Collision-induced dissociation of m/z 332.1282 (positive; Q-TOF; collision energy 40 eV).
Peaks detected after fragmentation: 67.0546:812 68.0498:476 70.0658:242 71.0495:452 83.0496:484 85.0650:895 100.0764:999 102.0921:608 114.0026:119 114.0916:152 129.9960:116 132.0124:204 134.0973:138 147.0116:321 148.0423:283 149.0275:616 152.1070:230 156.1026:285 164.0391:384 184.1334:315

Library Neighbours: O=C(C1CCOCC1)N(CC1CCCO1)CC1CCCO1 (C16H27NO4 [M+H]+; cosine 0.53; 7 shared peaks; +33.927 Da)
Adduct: [M+H]+
Candidate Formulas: C12H27FNO2PS2 (+1.3 ppm), C13H21N3O5S (+2.2 ppm), C11H26NO6PS (-2.8 ppm); 61 CHNOPSFCl formulas within 10 ppm
Formula: C13H21N3O5S
Diagnostic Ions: 70.0658 = pyrrolinium (proline/pyrrolidine immonium)
Groups: methoxy, sulfonamide, pyrrolidine
Smiles: COC1CC(c2nc(C)no2)N(S(=O)(=O)CC2CCCO2)C1
